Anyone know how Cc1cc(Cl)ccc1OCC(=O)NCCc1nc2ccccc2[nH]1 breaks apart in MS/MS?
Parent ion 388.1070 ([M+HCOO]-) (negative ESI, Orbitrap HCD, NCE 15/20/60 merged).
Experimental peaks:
Peak m/z & intensity & label \\
131.0607 & 32 & C8H7N2- \\
140.0265 & 14 & C7H7ClN- \\
141.0105 & 54 & C7H6ClO- \\
160.0870 & 27 & C9H10N3- \\
198.0324 & 6 & C9H9ClNO2- \\
342.1006 & 100 & C18H17ClN3O2- \\
